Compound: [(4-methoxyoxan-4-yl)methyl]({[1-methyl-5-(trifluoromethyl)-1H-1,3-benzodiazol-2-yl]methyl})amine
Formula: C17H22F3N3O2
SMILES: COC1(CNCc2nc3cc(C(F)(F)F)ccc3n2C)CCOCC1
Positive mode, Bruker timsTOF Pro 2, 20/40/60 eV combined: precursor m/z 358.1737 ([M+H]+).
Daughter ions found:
(82.066,4);
(126.092,5);
(160.038,4);
(193.057,4);
(201.064,37);
(213.064,100);
(326.148,64);
(358.174,20)
